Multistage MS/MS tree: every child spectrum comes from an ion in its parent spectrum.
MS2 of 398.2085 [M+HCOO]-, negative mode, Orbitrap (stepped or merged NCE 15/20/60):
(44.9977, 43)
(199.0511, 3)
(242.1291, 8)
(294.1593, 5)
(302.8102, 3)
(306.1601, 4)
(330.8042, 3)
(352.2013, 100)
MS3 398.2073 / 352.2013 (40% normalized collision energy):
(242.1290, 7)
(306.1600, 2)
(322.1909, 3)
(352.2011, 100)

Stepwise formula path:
C22H28N3O4-, minus CH2O2 gives C21H26N3O2-
formula	C21H27N3O2
smiles	Cc1cc(N2CCOCC2)nc2ccc(NC(=O)C3CCCCC3)cc12
